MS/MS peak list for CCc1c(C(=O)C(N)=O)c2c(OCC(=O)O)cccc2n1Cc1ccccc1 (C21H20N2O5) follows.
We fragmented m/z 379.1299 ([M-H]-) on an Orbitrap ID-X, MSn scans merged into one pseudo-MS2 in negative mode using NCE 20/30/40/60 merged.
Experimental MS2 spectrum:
#MZ	rel_int
41.998	31
144.045	8
159.069	18
187.064	12
250.123	2
278.118	14
321.123	100
379.129	8
